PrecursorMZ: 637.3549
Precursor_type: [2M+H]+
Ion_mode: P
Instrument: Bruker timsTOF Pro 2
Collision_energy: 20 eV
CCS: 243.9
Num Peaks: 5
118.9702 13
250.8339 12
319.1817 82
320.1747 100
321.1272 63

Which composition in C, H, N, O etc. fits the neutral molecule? C18H23FN2O2. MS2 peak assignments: 319.1817 C18H24FN2O2+.
